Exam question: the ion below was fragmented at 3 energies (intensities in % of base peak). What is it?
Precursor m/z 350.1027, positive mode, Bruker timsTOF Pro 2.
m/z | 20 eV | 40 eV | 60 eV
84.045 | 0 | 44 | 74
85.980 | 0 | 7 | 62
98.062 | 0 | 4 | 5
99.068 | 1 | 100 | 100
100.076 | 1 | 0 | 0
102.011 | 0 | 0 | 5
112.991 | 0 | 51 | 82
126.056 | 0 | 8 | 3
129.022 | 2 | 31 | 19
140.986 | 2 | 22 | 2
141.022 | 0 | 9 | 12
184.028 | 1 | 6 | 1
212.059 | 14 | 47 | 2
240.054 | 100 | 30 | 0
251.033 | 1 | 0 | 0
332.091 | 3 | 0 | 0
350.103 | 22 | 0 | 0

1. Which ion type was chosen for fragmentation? [M+H]+
2. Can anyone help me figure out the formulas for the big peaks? 240.054 C10H11ClN3O2+; 212.059 C9H11ClN3O+; 140.986 C5H2ClN2O+; 112.991 C4H2ClN2+; 84.045 C4H6NO+
3. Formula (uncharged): C15H16ClN5O3
4. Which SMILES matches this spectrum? C1CC1c1noc(C2C(C)OCCN2C(=O)c2ncncc2Cl)n1
